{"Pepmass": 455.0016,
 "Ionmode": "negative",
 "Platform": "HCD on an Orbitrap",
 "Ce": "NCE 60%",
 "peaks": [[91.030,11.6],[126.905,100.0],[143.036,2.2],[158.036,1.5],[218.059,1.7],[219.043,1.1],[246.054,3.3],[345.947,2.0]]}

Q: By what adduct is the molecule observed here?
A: [M-H]-
Q: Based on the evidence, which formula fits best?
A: C16H14FIN4O3
Q: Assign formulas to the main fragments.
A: 126.905 I-
Q: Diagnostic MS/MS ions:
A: 126.905 = iodide
Q: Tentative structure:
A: c1(C(=O)NOCCO)ccc2cncn2c1Nc1ccc(I)cc1F
